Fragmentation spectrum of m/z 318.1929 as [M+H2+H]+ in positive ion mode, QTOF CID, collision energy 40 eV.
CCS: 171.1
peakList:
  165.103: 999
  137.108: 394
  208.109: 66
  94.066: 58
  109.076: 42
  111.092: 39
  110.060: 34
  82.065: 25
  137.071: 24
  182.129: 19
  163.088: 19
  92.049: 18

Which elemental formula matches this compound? C16H21N5O2
Top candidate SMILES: CCc1cnccc1C(=O)NCC1CCC(c2nc(C)n[nH]2)O1
